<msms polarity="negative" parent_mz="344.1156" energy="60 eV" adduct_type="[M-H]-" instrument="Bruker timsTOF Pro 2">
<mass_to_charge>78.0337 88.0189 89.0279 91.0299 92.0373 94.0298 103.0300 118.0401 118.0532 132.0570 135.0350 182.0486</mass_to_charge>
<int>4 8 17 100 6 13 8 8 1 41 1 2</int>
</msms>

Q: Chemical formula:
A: C19H15N5O2
Q: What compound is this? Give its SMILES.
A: Cc1nnc2ccc(C(=O)Nc3cccc(Oc4ccncc4)c3)cn12
